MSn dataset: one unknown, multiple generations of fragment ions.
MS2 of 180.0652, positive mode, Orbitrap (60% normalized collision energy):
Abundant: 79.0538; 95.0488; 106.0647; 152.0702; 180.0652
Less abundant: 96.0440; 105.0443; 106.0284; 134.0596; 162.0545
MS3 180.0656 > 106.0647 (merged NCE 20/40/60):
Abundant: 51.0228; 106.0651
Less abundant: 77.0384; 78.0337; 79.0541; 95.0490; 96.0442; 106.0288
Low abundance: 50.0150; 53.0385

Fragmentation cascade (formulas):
C9H10NO3+ -(C2H2O3)-> C7H8N+
1. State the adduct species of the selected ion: [M+H]+
2. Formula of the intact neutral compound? C9H9NO3
3. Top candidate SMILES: O=C(O)c1cc2c([nH]c1=O)CCC2
